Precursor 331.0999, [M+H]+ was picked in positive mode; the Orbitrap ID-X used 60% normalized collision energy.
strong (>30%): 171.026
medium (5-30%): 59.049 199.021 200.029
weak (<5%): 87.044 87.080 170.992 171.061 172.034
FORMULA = C18H18O4S
SMILES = CCOC(=O)C(C)(C)Oc1cccc2c3ccccc3[s+]([O-])c12
